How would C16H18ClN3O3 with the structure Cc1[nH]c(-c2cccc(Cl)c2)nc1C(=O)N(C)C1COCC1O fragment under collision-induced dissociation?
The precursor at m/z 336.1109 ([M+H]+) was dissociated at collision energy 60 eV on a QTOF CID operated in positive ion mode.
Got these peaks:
```text
111.000  181
123.000  201
128.050  81
137.016  224
138.011  358
150.011  441
155.061  109
156.069  96
164.027  1000
178.006  921
191.038  95
219.033  663
```
CCS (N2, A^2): 179.3
